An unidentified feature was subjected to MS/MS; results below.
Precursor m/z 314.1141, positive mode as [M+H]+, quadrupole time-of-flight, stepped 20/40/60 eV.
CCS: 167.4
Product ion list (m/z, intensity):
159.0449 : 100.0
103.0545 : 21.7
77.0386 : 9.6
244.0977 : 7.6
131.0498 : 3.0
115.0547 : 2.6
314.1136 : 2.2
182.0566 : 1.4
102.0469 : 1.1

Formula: C16H15N3O4
Smiles: Cc1c(C(=O)N2CCOCC2c2ncon2)oc2ccccc12
